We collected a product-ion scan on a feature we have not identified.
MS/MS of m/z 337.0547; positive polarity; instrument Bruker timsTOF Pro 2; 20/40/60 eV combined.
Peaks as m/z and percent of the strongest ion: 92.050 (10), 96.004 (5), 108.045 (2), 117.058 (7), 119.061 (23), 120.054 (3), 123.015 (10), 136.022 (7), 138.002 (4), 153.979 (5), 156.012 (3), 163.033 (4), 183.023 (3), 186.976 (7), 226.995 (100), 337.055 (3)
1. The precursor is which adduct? [M+H]+
2. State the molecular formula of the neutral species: C12H12N6O2S2
3. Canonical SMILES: C=CCn1nnnc1SCC1=Nc2ccccc2S(=O)(=O)N1
